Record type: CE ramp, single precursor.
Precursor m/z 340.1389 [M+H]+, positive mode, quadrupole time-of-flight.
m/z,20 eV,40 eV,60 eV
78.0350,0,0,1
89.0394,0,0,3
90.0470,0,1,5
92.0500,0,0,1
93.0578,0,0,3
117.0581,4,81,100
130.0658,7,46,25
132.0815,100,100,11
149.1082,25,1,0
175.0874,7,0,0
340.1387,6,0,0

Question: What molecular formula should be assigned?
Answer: C15H16F3N5O
Question: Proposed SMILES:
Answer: Cn1cc(NC(=O)NC(c2ccccn2)C2CC2)c(C(F)(F)F)n1
Question: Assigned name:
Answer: 1-[cyclopropyl(pyridin-2-yl)methyl]-3-[1-methyl-3-(trifluoromethyl)-1H-pyrazol-4-yl]urea
